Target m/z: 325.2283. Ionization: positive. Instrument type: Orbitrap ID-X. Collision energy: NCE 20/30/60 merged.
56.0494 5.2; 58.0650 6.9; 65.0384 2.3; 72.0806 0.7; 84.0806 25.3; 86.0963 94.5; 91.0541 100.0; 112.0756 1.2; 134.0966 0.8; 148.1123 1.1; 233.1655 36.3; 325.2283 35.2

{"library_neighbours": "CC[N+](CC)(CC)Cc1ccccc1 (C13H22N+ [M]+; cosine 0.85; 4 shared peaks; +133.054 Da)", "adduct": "[M]+", "formula": "C21H29N2O+", "fragments": "233.1655 C14H21N2O+; 91.0541 C7H7+; 86.0963 C5H12N+; 84.0806 C5H10N+", "class": "Organic acids and derivatives > Carboxylic acids and derivatives > Amino acids, peptides, and analogues", "groups": "amide; quaternary ammonium; benzene ring", "smiles": "CC[N+](CC)(CC(=O)Nc1c(C)cccc1C)Cc1ccccc1", "name": "Denatonium"}
